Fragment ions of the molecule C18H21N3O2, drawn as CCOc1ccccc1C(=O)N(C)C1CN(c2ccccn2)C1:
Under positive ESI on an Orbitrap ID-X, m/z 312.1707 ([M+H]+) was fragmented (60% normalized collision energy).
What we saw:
High: [133.0757 [C8H9N2+]]
Mid: [96.0440 [C5H6NO+], 107.0600 [C6H7N2+], 121.0281 [C7H5O2+], 121.0645 [C8H9O+], 131.0489 [C9H7O+], 134.0598 [C8H8NO+], 151.0864]
